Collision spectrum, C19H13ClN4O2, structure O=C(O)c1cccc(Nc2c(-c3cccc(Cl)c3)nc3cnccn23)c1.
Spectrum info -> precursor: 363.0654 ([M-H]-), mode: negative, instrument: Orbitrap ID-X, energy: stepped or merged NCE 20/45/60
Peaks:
**> 30 %** 243.043 363.066
**5–30 %** 242.036 283.098 319.076
